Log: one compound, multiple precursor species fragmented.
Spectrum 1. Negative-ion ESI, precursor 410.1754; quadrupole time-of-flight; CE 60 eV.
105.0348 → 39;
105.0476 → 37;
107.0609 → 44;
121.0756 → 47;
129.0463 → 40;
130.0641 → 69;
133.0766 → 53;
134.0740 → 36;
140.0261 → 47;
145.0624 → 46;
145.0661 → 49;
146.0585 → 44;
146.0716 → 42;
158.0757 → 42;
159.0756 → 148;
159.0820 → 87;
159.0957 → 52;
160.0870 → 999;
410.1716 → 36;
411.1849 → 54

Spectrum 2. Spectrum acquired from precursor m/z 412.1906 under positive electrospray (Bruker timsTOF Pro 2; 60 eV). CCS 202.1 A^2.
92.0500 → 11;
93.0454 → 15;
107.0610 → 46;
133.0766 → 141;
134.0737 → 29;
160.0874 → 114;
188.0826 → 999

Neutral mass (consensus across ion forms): 411.1827 from 410.1754 as [M-H]-, 411.1833 from 412.1906 as [M+H]+
Q: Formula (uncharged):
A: C22H26ClN5O
Q: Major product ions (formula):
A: from the [M-H]- precursor, 160.0870 C9H10N3-, 146.0716 C8H8N3-, 145.0624 C8H7N3-, 130.0641 C9H8N-, 107.0609 C6H7N2-
Q: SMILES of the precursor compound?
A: Cc1cc(C)n2nc(C)c(C(=O)NCC3CCN(c4cc(Cl)ccc4C)C3)c2n1
Q: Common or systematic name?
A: N-{[1-(5-chloro-2-methylphenyl)pyrrolidin-3-yl]methyl}-2,5,7-trimethylpyrazolo[1,5-a]pyrimidine-3-carboxamide
